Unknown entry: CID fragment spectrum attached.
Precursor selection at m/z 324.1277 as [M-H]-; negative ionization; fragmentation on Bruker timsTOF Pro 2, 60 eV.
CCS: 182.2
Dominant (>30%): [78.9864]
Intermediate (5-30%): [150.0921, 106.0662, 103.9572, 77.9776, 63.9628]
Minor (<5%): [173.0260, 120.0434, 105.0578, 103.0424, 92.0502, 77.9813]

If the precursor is [M-H]-, then M = 324.1277 + 1.0073 = 325.1350 Da.
Formula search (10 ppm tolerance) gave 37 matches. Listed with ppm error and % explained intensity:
C16H23NO4S +0.6 ppm, 100%
C13H24FNO5S -2.9 ppm, 99%
C9H20FN7O3S +5.4 ppm, 100%
Rather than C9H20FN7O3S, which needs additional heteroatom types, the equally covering C16H23NO4S is selected (+0.6 ppm, RDBE 6).
Top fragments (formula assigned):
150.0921 C9H12NO-, loss of C7H10O3S
106.0662 C7H8N-, loss of C9H14O4S
103.9572 C2O3S-, loss of C14H22NO
78.9864 CH3O2S-, loss of C15H19NO2
77.9776 CH2O2S-, loss of C15H20NO2
63.9628 O2S-, loss of C16H22NO2
The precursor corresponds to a C16H23NO4S species with structure CCOCc1cccc(NC(=O)CS(=O)(=O)C2CCCC2)c1.
